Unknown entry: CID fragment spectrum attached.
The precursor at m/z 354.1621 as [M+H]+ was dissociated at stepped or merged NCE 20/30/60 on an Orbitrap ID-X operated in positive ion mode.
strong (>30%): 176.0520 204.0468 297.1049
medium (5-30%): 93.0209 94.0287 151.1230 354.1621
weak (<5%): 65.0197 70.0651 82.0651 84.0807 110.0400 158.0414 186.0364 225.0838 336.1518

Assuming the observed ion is [M+H]+, M is 354.1621 - 1.0073 = 353.1548 Da.
Elemental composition C17H21F2N3O3 (-0.8 ppm, RDBE 8), picked from 30 formulas within 5 ppm.
Identify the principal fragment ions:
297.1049 C14H15F2N2O3+, loss of C3H7N
225.0838 C11H11F2N2O+, loss of C6H11NO2
151.1230 C9H15N2+, loss of C8H7F2NO3
94.0287 C5H4NO+, loss of C12H18F2N2O2
93.0209 C5H3NO+, loss of C12H19F2N2O2
65.0197 C2H3F2+, loss of C15H19N3O3
Note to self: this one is O=C(NC1CC1)C1CCCN(C(=O)c2cccc(OCC(F)F)n2)C1, C17H21F2N3O3.
